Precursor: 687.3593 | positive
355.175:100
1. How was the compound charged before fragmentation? [2M+Na]+
2. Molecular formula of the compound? C17H24N4O3
3. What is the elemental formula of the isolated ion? C34H48N8NaO6+
4. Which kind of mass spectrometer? Bruker timsTOF Pro 2
5. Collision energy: 20 eV
6. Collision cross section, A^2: 264.4
